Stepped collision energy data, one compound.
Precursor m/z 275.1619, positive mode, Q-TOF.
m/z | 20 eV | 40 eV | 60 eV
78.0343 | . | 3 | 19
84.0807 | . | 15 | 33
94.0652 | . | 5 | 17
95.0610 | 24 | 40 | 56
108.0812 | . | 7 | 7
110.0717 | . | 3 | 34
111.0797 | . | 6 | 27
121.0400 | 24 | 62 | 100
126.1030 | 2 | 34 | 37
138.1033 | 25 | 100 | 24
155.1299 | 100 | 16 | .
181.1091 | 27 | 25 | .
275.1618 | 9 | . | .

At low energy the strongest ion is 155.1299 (C7H15N4+), but at high energy 121.0400 (C6H5N2O+) outgrows it.
{"adduct": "[M+H]+", "fragments": "181.1091 C8H13N4O+; 155.1299 C7H15N4+; 138.1033 C7H12N3+; 126.1030 C6H12N3+; 121.0400 C6H5N2O+; 110.0717 C5H8N3+; 95.0610 C5H7N2+; 78.0343 C5H4N+", "formula": "C13H18N6O", "smiles": "CC(C)c1nnc(CNC(=O)Nc2ccncc2)n1C"}
